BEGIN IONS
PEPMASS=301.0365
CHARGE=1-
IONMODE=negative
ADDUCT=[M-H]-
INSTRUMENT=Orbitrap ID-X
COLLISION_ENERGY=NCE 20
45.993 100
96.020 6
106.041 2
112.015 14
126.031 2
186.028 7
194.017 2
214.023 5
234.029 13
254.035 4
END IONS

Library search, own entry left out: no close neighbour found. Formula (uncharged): C8H7F5N4O3. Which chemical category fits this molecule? Organic 1,3-dipolar compounds > Allyl-type 1,3-dipolar organic compounds > Organic nitro compounds. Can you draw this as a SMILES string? O=C(Cn1ccnc1[N+](=O)[O-])NCC(F)(F)C(F)(F)F. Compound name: EF-5.
